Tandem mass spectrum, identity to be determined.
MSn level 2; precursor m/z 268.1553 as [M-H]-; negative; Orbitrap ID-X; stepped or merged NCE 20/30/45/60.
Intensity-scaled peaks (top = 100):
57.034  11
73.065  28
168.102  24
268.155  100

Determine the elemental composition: C14H23NO4
Structural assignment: C=CCC1(C(=O)O)CCN(C(=O)OC(C)(C)C)CC1
